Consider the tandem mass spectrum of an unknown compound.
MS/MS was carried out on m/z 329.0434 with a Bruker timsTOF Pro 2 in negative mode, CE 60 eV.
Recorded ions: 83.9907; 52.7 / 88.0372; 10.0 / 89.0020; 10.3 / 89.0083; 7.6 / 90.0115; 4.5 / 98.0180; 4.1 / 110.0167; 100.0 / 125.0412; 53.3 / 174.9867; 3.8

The [M-H]- assignment implies a neutral mass of 329.0434 + 1.0073 = 330.0507 Da.
Taking C13H15FN2O3S2 from the 106 candidates at 10 ppm (-0.4 ppm error, RDBE 7).
Main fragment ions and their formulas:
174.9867 C6H4FO3S-, loss of C7H10N2S
125.0412 C7H6FO-, loss of C6H8N2O2S2
90.0115 C6H2O-, loss of C7H12FN2O2S2
89.0020 C6HO-, loss of C7H13FN2O2S2
83.9907 C3H2NS-, loss of C10H12FNO3S
Give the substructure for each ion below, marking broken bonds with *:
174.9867 *Oc1cc(S(*)(=O)=O)ccc1F
125.0412 *c1ccc(F)c(OC)c1
83.9907 *c1nccs1
Identity: 4-fluoro-3-methoxy-N-[1-(1,3-thiazol-2-yl)propyl]benzene-1-sulfonamide, C13H15FN2O3S2, structure c1cc(F)c(OC)cc1S(=O)(=O)NC(CC)c1nccs1.
